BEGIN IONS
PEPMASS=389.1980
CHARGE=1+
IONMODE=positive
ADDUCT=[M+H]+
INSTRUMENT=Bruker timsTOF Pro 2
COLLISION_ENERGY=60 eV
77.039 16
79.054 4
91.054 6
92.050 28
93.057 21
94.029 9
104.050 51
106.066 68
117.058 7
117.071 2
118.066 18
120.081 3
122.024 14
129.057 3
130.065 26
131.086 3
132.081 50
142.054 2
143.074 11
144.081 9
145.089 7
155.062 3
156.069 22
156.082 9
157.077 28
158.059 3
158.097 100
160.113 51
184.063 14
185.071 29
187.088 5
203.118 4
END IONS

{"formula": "C23H24N4O2", "groups": "amide, aniline nitrogen, benzene ring, pyridine, piperidine", "smiles": "O=C(NC1CCN(c2ccccc2)CC1)c1ncccc1OCc1ccncc1"}
